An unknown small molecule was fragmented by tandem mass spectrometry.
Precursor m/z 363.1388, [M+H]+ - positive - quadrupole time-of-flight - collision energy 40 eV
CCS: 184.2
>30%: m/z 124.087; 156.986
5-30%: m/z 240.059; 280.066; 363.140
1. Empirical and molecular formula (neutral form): C18H20ClFN4O
2. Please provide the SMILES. O=C(c1cccc(Cl)c1F)N1CCCCC1c1nnc2n1CCCC2
